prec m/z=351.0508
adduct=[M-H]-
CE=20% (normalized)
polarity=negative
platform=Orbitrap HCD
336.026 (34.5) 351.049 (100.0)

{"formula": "C19H12O7", "name": "Daphnoretin", "smiles": "COc1cc2cc(Oc3ccc4ccc(=O)oc4c3)c(=O)oc2cc1O", "main_family": "Thymelaeaceae"}
